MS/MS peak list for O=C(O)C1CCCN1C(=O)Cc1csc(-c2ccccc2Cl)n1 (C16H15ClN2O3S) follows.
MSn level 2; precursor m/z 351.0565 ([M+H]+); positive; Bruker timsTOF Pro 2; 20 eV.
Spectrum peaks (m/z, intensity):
**DOMINANT, over 30%** 254.004,305.051,351.057
**INTERMEDIATE, 5 to 30%** 116.071,207.999,235.994
**MINOR, up to 5%** 70.066
CCS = 177.5
